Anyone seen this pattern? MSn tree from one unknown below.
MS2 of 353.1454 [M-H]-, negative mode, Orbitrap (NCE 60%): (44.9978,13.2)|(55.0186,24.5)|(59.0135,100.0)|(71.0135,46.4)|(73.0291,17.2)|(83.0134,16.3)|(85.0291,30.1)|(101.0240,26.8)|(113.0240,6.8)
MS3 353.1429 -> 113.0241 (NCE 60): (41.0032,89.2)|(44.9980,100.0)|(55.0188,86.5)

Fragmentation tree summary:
C14H25O10- -(C9H20O7)-> C5H5O3-
1. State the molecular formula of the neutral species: C14H26O10
2. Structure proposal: CCCOC1OC(CO)C(O)C(O)C1OC1OCC(O)C(O)C1O
